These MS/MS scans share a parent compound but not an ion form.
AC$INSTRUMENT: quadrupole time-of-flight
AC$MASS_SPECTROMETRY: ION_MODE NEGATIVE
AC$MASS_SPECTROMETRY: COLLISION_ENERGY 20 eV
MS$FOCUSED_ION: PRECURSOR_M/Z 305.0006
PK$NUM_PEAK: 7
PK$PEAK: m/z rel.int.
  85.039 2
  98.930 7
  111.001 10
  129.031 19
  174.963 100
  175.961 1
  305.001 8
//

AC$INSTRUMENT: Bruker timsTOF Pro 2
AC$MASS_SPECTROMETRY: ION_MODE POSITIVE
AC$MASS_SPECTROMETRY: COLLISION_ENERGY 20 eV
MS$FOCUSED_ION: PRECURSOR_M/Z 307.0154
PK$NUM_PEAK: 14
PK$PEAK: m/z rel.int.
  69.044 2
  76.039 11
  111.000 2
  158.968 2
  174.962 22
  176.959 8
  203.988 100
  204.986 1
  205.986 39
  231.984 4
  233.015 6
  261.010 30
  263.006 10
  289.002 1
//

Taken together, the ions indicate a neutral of 306.0079 from 305.0006 as [M-H]-; 306.0081 from 307.0154 as [M+H]+.
formula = C10H11ClN2O5S
fragments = from the [M-H]- precursor, 174.963 C6H4ClO2S-; 129.031 C4H5N2O3-; 111.001 C6H4Cl-
name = 2-[2-(2-chlorobenzenesulfonamido)acetamido]acetic acid
smiles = O=C(O)CNC(=O)CNS(=O)(=O)c1ccccc1Cl
